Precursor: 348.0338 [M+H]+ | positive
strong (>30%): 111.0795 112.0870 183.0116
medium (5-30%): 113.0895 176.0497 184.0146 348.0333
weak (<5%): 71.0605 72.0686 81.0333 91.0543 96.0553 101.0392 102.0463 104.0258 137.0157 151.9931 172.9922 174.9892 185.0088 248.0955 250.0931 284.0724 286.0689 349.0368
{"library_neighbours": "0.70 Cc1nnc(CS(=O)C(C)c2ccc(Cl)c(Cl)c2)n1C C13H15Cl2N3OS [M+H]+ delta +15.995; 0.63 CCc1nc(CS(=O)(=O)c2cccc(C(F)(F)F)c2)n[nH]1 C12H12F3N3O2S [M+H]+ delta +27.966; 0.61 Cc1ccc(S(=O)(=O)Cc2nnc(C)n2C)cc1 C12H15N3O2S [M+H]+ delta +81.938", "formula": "C13H15Cl2N3O2S", "fragments": "172.9922 C8H7Cl2+; 137.0157 C8H6Cl+; 112.0870 C5H10N3+; 102.0463 C8H6+", "rdbe": "7", "smiles": "c1(CS(=O)(=O)C(C)c2ccc(Cl)c(Cl)c2)nnc(C)n1C", "instrument": "Bruker timsTOF Pro 2", "collision_energy": "stepped 20/40/60 eV", "ccs": "170.1"}
